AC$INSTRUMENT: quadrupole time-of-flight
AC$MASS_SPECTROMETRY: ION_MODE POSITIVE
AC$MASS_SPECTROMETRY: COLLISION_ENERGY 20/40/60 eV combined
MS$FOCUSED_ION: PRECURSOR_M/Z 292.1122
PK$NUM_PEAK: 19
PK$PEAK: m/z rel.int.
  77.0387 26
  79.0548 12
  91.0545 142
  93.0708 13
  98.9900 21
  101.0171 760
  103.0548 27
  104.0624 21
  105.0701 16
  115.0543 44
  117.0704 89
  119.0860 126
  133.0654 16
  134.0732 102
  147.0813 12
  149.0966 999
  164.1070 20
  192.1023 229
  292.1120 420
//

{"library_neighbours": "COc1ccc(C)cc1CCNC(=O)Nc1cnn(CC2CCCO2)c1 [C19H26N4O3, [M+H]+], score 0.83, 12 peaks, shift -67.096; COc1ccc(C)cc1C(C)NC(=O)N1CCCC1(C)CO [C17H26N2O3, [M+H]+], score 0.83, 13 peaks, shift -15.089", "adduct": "[M+H]+", "candidate_formulas": "C9H20F2NO5P (+0.7 ppm), C14H17N3O2S (+2.7 ppm), C11H15F6NO (-3.0 ppm), C10H17N3O7 (-5.9 ppm), C7H20ClFN5O2P (+7.6 ppm); 35 CHNOPSFCl formulas within 10 ppm", "formula": "C14H17N3O2S", "fragments": "192.1023 C11H14NO2+; 149.0966 C10H13O+; 119.0860 C9H11+; 117.0704 C9H9+; 115.0543 C9H7+; 101.0171 C3H5N2S+; 91.0545 C7H7+", "diagnostic_ions": "91.0545 = benzyl/tropylium, 77.0387 = phenyl", "rdbe": "8", "groups": "amide, methoxy, benzene ring", "smiles": "COc1ccc(C)cc1CCNC(=O)c1snnc1C", "name": "N-[2-(2-methoxy-5-methylphenyl)ethyl]-4-methyl-1,2,3-thiadiazole-5-carboxamide"}
